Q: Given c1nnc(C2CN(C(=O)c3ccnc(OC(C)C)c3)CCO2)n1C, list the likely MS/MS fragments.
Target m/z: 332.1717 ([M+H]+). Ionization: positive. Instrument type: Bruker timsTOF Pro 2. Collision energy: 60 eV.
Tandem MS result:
66.034; 33 "C4H4N+"
67.018; 13 "C4H3O+"
70.066; 11 "C4H8N+"
84.056; 34 "C3H6N3+"
94.029; 100 "C5H4NO+"
121.040; 14 "C6H5N2O+"
122.024; 62 "C6H4NO2+"
169.108; 12 "C7H13N4O+"
